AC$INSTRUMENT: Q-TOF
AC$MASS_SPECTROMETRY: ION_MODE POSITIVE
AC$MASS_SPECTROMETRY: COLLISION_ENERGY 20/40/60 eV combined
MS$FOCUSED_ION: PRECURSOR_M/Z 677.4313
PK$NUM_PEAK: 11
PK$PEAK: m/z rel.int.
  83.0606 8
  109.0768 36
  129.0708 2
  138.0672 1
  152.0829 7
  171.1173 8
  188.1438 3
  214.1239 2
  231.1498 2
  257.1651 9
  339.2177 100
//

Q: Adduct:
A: [2M+H]+
Q: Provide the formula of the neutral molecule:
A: C20H26N4O
Q: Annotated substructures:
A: urea; benzene ring; pyrazole
Q: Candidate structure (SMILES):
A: C1(CNC(=O)NC(C)c2cnn(C)c2)CC12CCCc1ccccc12
